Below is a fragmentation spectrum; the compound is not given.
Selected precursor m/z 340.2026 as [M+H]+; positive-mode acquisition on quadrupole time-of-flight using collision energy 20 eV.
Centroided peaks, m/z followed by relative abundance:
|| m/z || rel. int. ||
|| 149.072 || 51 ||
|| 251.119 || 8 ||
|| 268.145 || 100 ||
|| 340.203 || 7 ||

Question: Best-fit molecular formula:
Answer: C20H25N3O2
Question: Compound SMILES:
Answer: CC1(C)COC(c2ccccc2)CN1C(=O)c1[nH]nc2c1CCCC2
